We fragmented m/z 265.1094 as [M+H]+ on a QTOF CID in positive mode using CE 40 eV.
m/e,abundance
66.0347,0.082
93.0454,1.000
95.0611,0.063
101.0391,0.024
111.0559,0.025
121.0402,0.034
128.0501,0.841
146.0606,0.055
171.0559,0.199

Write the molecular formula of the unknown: C15H12N4O
Structure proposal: O=C(Nc1ccc2ccccc2n1)c1cnc(C)cn1
